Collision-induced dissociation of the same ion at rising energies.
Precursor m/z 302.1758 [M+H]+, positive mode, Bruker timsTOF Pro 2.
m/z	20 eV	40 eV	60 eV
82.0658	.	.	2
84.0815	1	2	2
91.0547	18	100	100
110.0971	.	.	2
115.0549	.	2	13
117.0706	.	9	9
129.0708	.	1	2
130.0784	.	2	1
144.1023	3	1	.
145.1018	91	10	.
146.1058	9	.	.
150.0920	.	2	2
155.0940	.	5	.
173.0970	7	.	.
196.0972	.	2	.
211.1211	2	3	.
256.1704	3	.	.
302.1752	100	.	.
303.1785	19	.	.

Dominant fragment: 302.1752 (C18H24NO3+) at low energy, 91.0547 (C7H7+) at high energy.
1. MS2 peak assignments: 145.1018 C11H13+, 115.0549 C9H7+, 91.0547 C7H7+
2. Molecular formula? C18H23NO3
3. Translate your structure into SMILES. CC1(C(=O)O)CCN(C(=O)C2(Cc3ccccc3)CCC2)C1
